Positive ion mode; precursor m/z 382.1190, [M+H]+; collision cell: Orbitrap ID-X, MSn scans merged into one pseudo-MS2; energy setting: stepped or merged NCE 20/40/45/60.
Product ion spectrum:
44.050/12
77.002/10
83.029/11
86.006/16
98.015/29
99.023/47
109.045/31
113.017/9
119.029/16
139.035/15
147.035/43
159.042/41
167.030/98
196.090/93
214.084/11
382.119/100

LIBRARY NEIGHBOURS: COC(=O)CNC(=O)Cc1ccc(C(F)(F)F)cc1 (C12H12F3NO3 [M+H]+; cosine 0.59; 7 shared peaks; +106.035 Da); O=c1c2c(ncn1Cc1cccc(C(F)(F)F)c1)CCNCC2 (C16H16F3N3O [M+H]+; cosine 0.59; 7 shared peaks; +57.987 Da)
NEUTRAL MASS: 381.1123
CANDIDATE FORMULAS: C18H18F3N3OS (-1.4 ppm), C14H21ClFN3O6 (+3.8 ppm), C17H17F2N3O5 (-5.0 ppm); 68 CHNOPSFCl formulas within 5 ppm
FORMULA: C18H18F3N3OS
FRAGMENTS: 196.090 C9H14N3S+, 167.030 C9H5F2O+, 159.042 C8H6F3+, 139.035 C8H5F2+, 119.029 C8H4F+, 109.045 C7H6F+, 99.023 C8H3+, 86.006 C3H4NS+
GROUPS: amide; benzene ring; pyrrolidine; thiazole; trifluoromethyl
SMILES: O=C(Cc1ccc(C(F)(F)F)cc1)N1CC2CN(c3nccs3)CC2C1
NAME: 1-[5-(1,3-thiazol-2-yl)-octahydropyrrolo[3,4-c]pyrrol-2-yl]-2-[4-(trifluoromethyl)phenyl]ethan-1-one
